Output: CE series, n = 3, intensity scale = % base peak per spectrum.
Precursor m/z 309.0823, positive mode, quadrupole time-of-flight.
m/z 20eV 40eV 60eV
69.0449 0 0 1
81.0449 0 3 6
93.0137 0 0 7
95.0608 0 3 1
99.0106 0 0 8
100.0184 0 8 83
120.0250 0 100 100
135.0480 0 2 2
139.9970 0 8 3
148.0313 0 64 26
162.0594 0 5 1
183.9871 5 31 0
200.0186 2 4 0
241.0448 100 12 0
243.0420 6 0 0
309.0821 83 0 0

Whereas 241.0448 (C10H10FN2O2S+) is the most intense fragment under gentle conditions, 120.0250 (C7H3FN+) prevails under harsh ones.
Adduct	[M+H]+
Formula	C13H13FN4O2S
Smiles	CN(CCn1cccn1)S(=O)(=O)c1cccc(F)c1C#N
